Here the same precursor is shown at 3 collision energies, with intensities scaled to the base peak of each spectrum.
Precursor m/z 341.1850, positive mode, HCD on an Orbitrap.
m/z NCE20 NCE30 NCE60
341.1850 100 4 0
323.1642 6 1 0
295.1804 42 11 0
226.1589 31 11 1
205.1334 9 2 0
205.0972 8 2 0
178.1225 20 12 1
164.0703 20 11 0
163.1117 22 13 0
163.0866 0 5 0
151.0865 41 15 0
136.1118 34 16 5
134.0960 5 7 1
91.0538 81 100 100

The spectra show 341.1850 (C20H25N2O3+) as the strongest signal at low energy, with 91.0538 (C7H7+) taking its place at high energy.
Q: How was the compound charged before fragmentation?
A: [M+H]+
Q: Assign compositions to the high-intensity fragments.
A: 295.1804 C19H23N2O+; 178.1225 C11H16NO+; 164.0703 C9H10NO2+; 136.1118 C9H14N+; 91.0538 C7H7+
Q: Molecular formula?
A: C20H24N2O3
Q: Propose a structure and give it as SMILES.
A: CCc1cccc(C)c1NC(=O)CC(NCc1ccccc1)C(=O)O
Q: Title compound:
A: 2-(benzylamino)-4-((2-ethyl-6-methylphenyl)amino)-4-oxobutanoic acid
